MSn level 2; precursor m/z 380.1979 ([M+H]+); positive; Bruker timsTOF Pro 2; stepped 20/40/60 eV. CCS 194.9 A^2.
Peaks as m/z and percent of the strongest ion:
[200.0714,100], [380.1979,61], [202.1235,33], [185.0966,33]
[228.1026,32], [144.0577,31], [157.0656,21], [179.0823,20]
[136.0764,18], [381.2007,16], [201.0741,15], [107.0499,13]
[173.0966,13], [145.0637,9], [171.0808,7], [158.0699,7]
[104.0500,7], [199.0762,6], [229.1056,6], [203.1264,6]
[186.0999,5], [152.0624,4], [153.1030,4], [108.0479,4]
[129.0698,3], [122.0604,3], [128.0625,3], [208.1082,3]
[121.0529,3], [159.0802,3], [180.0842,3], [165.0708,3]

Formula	C22H25N3O3
Smiles	COc1ncccc1CCNC(=O)N1CCC2(C=Cc3ccccc3O2)CC1
